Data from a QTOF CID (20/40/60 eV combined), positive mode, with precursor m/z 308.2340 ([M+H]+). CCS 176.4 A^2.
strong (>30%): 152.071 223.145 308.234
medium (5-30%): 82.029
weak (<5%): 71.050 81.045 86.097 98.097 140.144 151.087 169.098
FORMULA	C17H29N3O2
SMILES	Cc1noc(C(C)C)c1C(=O)NCC(C)CN1CCCCC1
NAME	3-methyl-N-[2-methyl-3-(piperidin-1-yl)propyl]-5-(propan-2-yl)-1,2-oxazole-4-carboxamide
